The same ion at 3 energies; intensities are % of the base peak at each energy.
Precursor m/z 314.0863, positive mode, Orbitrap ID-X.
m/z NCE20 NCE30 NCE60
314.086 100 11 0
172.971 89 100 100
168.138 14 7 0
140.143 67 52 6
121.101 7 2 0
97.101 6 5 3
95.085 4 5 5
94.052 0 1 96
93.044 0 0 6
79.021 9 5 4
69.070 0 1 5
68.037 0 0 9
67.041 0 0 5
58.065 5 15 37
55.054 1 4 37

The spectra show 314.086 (C13H21BrN3O+) as the strongest signal at low energy, with 172.971 (C5H6BrN2+) taking its place at high energy.
1. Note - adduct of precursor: [M+H]+
2. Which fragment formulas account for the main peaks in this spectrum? 172.971 C5H6BrN2+; 168.138 C10H18NO+; 140.143 C9H18N+; 94.052 C5H6N2+; 58.065 C3H8N+; 55.054 C4H7+
3. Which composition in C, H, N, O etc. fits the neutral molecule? C13H20BrN3O
4. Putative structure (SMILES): CC(C(=O)NCCC1CCCC1)n1cc(Br)cn1
